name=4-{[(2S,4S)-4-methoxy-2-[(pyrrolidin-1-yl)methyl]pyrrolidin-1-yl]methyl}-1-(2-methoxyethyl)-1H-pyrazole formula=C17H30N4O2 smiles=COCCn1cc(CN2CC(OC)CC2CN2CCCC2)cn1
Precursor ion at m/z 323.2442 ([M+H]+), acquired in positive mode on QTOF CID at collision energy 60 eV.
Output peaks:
81.046, 100 | 82.066, 4 |
84.082, 4 | 95.061, 12 |
107.061, 14 | 109.076, 5 |
114.092, 2 | 139.087, 68
